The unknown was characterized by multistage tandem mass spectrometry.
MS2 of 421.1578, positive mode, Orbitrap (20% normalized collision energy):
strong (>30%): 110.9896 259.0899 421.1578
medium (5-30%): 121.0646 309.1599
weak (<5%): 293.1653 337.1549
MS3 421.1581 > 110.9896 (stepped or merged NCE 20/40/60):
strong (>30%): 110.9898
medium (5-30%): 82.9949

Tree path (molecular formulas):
C24H25N2O3S+ -(C19H22N2O2)-> C5H3OS+
1. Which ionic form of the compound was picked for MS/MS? [M+H]+
2. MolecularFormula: C24H24N2O3S
3. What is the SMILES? COc1ccc(CCC(=O)Nc2ccc3c(c2)CN(C(=O)c2cccs2)CC3)cc1
